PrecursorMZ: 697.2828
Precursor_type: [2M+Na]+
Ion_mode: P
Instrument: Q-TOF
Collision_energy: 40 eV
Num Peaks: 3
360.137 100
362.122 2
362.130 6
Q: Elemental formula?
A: C16H23N3O3S
